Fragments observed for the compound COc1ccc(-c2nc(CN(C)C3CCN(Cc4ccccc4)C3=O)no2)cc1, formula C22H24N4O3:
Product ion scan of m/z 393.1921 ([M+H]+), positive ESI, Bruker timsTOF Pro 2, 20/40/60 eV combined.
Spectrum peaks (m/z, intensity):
DOMINANT (>30%): 217.1356 [C13H17N2O+]
INTERMEDIATE (5-30%): 72.0813 [C4H10N+]; 91.0548 [C7H7+]; 189.1397 [C12H17N2+]
MINOR (<5%): 135.0460
Collision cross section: 196.8
